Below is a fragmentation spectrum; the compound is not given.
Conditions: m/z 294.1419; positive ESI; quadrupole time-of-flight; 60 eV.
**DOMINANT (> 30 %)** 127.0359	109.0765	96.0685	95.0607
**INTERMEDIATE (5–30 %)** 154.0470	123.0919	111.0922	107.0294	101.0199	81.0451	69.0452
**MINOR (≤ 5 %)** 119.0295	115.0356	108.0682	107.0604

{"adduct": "[M+H]+", "formula": "C15H17F2N3O", "smiles": "CC(C)c1nccn1CC(=O)NCc1cc(F)cc(F)c1", "name": "N-[(3,5-difluorophenyl)methyl]-2-[2-(propan-2-yl)-1H-imidazol-1-yl]acetamide"}
